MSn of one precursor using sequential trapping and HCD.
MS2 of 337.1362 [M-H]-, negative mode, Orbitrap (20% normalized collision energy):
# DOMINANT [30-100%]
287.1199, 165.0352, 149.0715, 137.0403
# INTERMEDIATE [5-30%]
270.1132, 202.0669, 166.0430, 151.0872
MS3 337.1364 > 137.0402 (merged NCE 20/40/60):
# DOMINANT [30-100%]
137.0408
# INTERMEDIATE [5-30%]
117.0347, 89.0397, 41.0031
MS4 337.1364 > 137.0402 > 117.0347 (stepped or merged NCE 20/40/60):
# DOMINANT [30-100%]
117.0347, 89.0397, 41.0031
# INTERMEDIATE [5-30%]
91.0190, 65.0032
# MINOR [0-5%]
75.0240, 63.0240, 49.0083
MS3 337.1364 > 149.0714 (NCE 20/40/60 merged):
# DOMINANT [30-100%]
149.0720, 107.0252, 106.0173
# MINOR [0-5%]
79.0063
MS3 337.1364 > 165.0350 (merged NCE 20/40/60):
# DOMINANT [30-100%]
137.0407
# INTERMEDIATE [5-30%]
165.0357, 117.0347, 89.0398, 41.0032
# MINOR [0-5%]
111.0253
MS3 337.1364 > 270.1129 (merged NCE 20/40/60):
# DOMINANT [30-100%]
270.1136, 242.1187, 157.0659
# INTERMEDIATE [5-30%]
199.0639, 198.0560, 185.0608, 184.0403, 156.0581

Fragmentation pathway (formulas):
C17H19F2N2O3- -(C9H10F2O2)-> C8H9N2O-
FORMULA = C17H20F2N2O3
SMILES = CC(C)N1C(=O)CCC1C(=O)NC1(c2c(F)cccc2F)COC1
